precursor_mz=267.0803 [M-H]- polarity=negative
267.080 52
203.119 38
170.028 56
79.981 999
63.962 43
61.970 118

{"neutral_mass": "268.0882", "candidate_formulas": "C12H16N2O3S (-2.2 ppm), C14H17ClO3 (+3.6 ppm), C12H13F5O (-4.0 ppm); 14 CHNOPSFCl formulas within 5 ppm", "formula": "C12H16N2O3S", "fragments": "170.028 C7H8NO2S-, 79.981 H2NO2S-, 63.962 O2S-, 61.970 NOS-", "smiles": "Cc1ccc(S(N)(=O)=O)c(C(=O)NCC2CC2)c1", "instrument": "Orbitrap ID-X", "collision_energy": "NCE 45"}
